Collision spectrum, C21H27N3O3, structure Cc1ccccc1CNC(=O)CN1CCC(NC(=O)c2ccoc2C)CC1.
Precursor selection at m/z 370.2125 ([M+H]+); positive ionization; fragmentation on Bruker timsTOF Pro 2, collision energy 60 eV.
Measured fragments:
s >30%	109.0289 [C6H5O2+]
m 5-30%	105.0703 [C8H9+], 178.0866 [C10H12NO2+]
w <5%	77.0391 [C6H5+], 79.0549 [C6H7+], 96.0815 [C6H10N+], 103.0550 [C8H7+]
CCS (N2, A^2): 199.0
